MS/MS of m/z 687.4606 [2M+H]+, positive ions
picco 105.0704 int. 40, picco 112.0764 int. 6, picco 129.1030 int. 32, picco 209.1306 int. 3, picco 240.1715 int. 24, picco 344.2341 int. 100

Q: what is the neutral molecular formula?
C20H29N3O2
MS2 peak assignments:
344.2341 C20H30N3O2+, 240.1715 C12H22N3O2+, 129.1030 C6H13N2O+, 112.0764 C6H10NO+, 105.0704 C8H9+
Proposed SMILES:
CC(c1ccccc1)N(CC1CCC1)C(=O)NC1CCC(=O)N(C)C1
Instrument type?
Bruker timsTOF Pro 2
Collision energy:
stepped 20/40/60 eV
Collision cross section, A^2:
268.6
